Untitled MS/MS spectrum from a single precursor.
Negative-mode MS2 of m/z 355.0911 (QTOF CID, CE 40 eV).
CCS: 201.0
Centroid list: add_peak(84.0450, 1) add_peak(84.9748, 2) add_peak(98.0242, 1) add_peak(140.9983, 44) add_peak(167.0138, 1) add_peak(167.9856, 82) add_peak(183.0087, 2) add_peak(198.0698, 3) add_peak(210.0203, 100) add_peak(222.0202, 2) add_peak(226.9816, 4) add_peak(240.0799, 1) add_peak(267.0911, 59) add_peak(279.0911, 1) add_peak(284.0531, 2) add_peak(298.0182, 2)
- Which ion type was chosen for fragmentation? [M-H]-
- What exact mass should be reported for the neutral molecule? 356.0961
- Give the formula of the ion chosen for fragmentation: C16H20ClN2O3S-
- Determine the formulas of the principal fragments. 267.0911 C13H16ClN2O2-; 198.0698 C10H13ClNO-; 167.9856 C7H3ClNO2-
- Determine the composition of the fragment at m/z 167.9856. C7H3ClNO2-
- If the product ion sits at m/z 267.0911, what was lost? C3H4OS
- Elemental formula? C16H21ClN2O3S
- What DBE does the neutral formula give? 7
- Does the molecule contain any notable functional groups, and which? amide; thioether; benzene ring; aryl chloride
- Predicted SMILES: CC(=O)N1CSCC1C(=O)Nc1ccc(OCC(C)C)c(Cl)c1
